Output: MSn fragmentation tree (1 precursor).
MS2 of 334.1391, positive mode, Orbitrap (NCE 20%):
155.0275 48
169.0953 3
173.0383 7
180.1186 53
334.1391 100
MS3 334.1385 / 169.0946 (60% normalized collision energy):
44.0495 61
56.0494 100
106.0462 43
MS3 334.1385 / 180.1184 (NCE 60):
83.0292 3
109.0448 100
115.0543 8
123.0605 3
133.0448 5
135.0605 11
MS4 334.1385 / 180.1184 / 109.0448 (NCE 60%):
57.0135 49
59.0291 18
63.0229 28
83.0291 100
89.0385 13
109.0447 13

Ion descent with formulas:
C17H21FN3OS+, minus C6H6N2OS gives C11H15FN+, minus C4H9N gives C7H6F+
How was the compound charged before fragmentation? [M+H]+. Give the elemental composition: C17H20FN3OS. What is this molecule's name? 4-{3-[(4-fluorophenyl)methyl]pyrrolidine-1-carbonyl}-N,3-dimethyl-1,2-thiazol-5-amine. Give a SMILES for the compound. CNc1snc(C)c1C(=O)N1CCC(Cc2ccc(F)cc2)C1.
